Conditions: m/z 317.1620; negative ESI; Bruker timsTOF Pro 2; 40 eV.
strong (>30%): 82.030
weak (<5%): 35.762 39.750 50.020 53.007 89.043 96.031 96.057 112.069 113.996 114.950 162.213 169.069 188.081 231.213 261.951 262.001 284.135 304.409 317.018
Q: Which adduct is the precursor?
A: [M-H]-
Q: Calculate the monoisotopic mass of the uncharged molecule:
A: 318.1692
Q: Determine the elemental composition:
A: C16H22N4O3
Q: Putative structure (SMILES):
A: CCn1cc(C2OCCCC2CNC(=O)c2ocnc2C)cn1
